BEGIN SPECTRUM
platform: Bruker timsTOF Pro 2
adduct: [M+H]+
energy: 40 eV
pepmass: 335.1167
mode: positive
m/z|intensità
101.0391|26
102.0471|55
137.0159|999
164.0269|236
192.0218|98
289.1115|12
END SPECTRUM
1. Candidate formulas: C13H20F2N4S2 (-1.0 ppm), C17H19ClN2O3 (+3.0 ppm), C15H15F5N2O (-3.1 ppm), C10H22O12 (-5.1 ppm), C22H19ClO (-9.0 ppm); 81 CHNOPSFCl formulas within 10 ppm
2. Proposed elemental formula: C17H19ClN2O3
3. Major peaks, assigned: 192.0218 C10H7ClNO+, 164.0269 C9H7ClN+
4. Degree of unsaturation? 9
5. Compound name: rac-(2R,6R)-1-{[2-(3-chlorophenyl)-1,3-oxazol-4-yl]methyl}-6-methylpiperidine-2-carboxylic acid
6. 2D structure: CC1CCCC(C(=O)O)N1Cc1coc(-c2cccc(Cl)c2)n1
